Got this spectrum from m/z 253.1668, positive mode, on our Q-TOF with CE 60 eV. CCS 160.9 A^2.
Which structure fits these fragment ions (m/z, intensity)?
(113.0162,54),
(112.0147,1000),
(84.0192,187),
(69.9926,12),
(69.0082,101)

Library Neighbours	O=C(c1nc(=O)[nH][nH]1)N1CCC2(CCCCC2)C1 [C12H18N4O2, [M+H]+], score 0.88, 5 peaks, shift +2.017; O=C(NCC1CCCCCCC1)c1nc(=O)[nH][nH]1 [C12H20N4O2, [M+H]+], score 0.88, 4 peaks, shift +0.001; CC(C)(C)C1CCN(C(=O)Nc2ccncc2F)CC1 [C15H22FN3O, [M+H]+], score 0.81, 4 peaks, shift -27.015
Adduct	[M+H]+
Formula	C12H20N4O2
Fragments	112.0147 C3H2N3O2+; 84.0192 C2H2N3O+; 69.0082 C2HN2O+
Smiles	C(C)C(CC)C1CCN(C(=O)c2nc(=O)[nH][nH]2)C1
